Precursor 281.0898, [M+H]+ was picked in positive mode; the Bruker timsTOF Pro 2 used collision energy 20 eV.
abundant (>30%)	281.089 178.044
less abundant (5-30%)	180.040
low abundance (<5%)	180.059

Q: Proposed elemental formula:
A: C12H16N4S2
Q: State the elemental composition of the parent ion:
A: C12H17N4S2+
Q: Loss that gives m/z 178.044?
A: C4H9NS
Q: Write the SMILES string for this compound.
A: Cn1cc(-c2nc(CN3CCSCC3)cs2)cn1
Q: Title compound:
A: 4-{[2-(1-methyl-1H-pyrazol-4-yl)-1,3-thiazol-4-yl]methyl}thiomorpholine
